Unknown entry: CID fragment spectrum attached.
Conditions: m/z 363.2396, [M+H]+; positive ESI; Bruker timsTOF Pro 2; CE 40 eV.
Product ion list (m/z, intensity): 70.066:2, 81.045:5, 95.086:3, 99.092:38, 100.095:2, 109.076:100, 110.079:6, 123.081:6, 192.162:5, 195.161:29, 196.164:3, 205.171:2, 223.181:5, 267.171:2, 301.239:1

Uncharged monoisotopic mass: 362.2318. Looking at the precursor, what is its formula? C19H31N4O3+. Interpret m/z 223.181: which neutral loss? C6H8N2O2. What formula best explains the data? C19H30N4O3. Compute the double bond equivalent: 7. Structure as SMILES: CCn1ccnc1CN1CCN(C(=O)C2(C(=O)O)CCCCCC2)CC1.
